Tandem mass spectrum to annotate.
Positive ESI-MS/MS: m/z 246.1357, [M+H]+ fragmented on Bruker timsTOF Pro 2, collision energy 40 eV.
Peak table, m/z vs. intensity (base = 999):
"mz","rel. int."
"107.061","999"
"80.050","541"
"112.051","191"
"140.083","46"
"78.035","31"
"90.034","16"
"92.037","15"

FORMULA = C12H15N5O
RDBE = 8
SMILES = CCOc1cc(NCc2cccnc2N)ncn1
